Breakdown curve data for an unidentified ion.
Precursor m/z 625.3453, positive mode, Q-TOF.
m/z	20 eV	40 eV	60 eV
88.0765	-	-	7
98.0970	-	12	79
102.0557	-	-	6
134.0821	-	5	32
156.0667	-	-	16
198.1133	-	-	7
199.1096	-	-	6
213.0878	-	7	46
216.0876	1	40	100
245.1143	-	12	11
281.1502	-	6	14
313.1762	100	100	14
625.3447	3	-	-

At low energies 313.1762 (C15H25N2O5+) dominates the spectrum; 216.0876 (C9H14NO5+) does so at high energies.
{"adduct": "[2M+H]+", "formula": "C15H24N2O5", "smiles": "C(=O)(C1CC(=O)N(C2CCCC2)C1)N(CCOC)CC(=O)O", "name": "2-[1-(1-cyclopentyl-5-oxopyrrolidin-3-yl)-N-(2-methoxyethyl)formamido]acetic acid"}
